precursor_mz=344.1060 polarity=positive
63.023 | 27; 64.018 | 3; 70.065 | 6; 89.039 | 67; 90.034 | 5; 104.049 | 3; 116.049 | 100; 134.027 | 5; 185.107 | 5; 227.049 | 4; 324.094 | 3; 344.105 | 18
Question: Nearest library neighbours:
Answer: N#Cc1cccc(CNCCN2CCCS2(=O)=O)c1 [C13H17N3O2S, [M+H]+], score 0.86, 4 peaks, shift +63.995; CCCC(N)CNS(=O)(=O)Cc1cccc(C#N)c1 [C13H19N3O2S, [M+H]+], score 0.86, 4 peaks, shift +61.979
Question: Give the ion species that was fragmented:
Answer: [M+H]+
Question: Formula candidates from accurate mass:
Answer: C17H17N3O3S (-1.0 ppm), C15H11F2N7O (-1.7 ppm), C25H13NO (-2.9 ppm), C10H19F5NO4P (+4.5 ppm), C9H16ClF2N7O3 (+4.7 ppm); 39 CHNOPSFCl formulas within 5 ppm
Question: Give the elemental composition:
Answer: C17H17N3O3S
Question: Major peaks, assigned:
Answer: 227.049 C9H11N2O3S+, 134.027 C4H8NO2S+, 116.049 C8H6N+, 90.034 C6H4N+, 89.039 C7H5+, 70.065 C4H8N+
Question: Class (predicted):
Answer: Organoheterocyclic compounds > Pyridines and derivatives > Pyridinesulfonamides
Question: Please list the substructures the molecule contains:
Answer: nitrile, sulfonamide, benzene ring, pyridine, pyrrolidine
Question: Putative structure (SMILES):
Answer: N#Cc1cccc(Cn2cc(S(=O)(=O)N3CCCC3)ccc2=O)c1
Question: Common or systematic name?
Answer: 3-{[2-OXO-5-(PYRROLIDINE-1-SULFONYL)-1,2-DIHYDROPYRIDIN-1-YL]METHYL}BENZONITRILE
Question: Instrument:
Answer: Orbitrap ID-X, MSn scans merged into one pseudo-MS2
Question: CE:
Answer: merged NCE 20/30/40/60
